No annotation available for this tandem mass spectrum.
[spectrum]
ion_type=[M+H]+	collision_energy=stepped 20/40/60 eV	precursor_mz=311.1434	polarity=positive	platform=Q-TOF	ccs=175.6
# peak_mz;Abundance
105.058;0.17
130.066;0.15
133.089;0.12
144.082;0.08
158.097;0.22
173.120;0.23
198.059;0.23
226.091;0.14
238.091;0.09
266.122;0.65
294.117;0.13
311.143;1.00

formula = C15H22N2O3S
smiles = CCS(=O)(=O)c1ccc(N2CC(C(N)=O)CCC2C)cc1
